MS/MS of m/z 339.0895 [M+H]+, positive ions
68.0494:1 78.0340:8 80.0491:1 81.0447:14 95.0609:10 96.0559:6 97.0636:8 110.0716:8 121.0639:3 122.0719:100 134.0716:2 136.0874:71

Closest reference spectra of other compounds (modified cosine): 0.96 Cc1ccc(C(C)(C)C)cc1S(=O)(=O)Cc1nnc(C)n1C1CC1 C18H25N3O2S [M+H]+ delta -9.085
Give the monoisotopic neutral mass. 338.0813
Possible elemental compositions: C15H13F3N4S (+2.7 ppm), C8H21F2N4O2PS2 (+3.1 ppm), C16H19ClN2O2S (-9.9 ppm); 101 CHNOPSFCl formulas within 10 ppm
Predicted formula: C15H13F3N4S
Number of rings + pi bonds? 10
What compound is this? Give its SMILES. Cc1nnc(CSc2ccc(C#N)c(C(F)(F)F)c2)n1C1CC1
Compound: 4-{[(4-cyclopropyl-5-methyl-4H-1,2,4-triazol-3-yl)methyl]sulfanyl}-2-(trifluoromethyl)benzonitrile
MS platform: Bruker timsTOF Pro 2
Energy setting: 60 eV
Collision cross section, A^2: 173.5
